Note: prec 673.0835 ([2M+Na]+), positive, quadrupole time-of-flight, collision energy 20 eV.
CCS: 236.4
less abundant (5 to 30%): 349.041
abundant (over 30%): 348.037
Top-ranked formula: C14H7F4N3O2.
